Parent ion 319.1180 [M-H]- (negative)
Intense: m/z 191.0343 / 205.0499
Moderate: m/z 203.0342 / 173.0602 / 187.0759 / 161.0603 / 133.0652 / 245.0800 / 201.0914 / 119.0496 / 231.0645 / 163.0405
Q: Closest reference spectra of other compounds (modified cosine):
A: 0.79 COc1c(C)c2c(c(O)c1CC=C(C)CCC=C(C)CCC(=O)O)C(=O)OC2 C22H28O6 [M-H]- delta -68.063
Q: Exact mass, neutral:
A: 320.1260
Q: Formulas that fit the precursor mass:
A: C9H23F2N4O2PS (+1.7 ppm), C17H20O6 (-2.2 ppm), C18H24OS2 (-4.9 ppm); 25 CHNOPSFCl formulas within 5 ppm
Q: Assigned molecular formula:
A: C17H20O6
Q: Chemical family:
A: Isocoumarans / Isobenzofuranones
Q: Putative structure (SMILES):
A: COc1c(C)c2c(c(O)c1CC=C(C)CCC(=O)O)C(=O)OC2
Q: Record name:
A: mycophenolic acid
Q: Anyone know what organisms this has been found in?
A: Penicillium griseofulvum, Penicillium brevicompactum, Penicillium roqueforti, Penicillium parvum, among others
Q: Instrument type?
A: Orbitrap ID-X
Q: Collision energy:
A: 60% (normalized)
